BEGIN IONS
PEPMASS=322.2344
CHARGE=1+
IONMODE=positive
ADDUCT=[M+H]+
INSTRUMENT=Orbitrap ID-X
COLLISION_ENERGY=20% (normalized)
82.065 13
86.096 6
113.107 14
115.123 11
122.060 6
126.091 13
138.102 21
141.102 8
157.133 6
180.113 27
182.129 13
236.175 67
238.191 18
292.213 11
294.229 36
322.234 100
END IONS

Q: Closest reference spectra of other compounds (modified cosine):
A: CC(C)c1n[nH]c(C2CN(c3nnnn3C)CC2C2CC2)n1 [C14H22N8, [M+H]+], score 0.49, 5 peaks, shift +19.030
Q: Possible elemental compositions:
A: C15H35N3S2 (-0.4 ppm), C15H27N7O (-1.8 ppm), C17H36ClNS (+4.4 ppm); 6 CHNOPSFCl formulas within 5 ppm
Q: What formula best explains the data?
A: C15H27N7O
Q: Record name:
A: 1-(4-ethylpiperazin-1-yl)-2-[1-(1-methyl-1H-1,2,3,4-tetrazol-5-yl)piperidin-4-yl]ethan-1-one
Q: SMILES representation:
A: CCN1CCN(C(=O)CC2CCN(c3nnnn3C)CC2)CC1
